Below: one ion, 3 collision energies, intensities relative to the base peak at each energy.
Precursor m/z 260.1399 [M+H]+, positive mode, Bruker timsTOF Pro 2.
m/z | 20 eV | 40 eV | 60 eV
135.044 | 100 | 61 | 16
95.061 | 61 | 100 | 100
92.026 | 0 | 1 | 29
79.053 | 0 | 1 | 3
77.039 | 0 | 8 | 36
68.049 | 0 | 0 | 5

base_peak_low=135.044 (C8H7O2+); base_peak_high=95.061 (C5H7N2+)
FORMULA	C14H17N3O2
SMILES	COc1ccccc1C(=O)N(C)Cc1cnn(C)c1
NAME	2-methoxy-N-methyl-N-[(1-methyl-1H-pyrazol-4-yl)methyl]benzamide
